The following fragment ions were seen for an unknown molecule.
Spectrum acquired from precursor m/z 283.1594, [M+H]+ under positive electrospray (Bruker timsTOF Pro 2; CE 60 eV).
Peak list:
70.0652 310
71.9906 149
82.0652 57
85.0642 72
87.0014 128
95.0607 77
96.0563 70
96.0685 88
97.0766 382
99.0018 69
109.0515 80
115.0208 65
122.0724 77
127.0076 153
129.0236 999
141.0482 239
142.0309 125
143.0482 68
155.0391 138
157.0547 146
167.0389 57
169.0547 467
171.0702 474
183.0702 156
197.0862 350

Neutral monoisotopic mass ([M+H]+): 283.1594 - 1.0073 = 282.1521 Da
17 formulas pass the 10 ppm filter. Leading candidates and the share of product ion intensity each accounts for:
C13H22N4OS +2.4 ppm, 96%
C11H24FN2O3P +4.5 ppm, 89%
C15H23ClN2O +7.9 ppm, 89%
C14H23N2O2P +8.5 ppm, 89%
Of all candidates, C13H22N4OS explains the product ions best (+2.4 ppm, RDBE 5).
Fragments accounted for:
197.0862 C8H13N4S+, loss of C5H10O
183.0702 C7H11N4S+, loss of C6H12O
171.0702 C6H11N4S+, loss of C7H12O
169.0547 C6H9N4S+, loss of C7H14O
70.0652 C4H8N+, loss of C9H15N3OS; pyrrolinium (proline/pyrrolidine immonium)
Everything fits CCSc1nnc(N2CCCC2)n1CC1CCCO1, a C13H22N4OS molecule.
